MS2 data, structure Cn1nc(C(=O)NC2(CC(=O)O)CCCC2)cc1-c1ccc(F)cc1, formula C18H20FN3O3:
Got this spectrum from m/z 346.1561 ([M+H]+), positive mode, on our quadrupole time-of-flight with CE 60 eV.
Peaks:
30-100%: 134.0406 / 203.0621 [C11H8FN2O+] | 5-30%: 107.0299 | 0-5%: 79.0545 [C6H7+] / 81.0704 [C6H9+] / 160.0444 [C9H5FN2+]
CCS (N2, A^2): 184.8
